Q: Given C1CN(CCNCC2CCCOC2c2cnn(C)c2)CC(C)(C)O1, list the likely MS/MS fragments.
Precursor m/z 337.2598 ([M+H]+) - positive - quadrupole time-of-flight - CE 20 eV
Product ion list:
| mass | Relative intensity | label |
| :-: | :-: | :-: |
| 135.092 | 193 | C8H11N2+ |
| 161.107 | 67 | C10H13N2+ |
| 171.150 | 63 | C9H19N2O+ |
| 179.118 | 999 | C10H15N2O+ |
| 337.261 | 73 | C18H33N4O2+ |
